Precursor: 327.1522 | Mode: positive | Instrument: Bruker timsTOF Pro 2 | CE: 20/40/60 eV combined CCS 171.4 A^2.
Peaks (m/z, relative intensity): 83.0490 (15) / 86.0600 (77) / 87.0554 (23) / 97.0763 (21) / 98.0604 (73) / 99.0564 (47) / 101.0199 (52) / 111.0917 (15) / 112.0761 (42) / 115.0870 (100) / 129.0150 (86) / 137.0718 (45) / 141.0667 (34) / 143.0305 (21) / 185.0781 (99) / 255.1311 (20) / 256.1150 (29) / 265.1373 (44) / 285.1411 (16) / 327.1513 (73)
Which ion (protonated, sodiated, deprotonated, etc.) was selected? [M+H]+
Best-fit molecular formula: C16H20F2N2O3
Give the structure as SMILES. CC(C)C(Oc1ccc(F)cc1F)C(=O)N1CCNC(=O)CC1
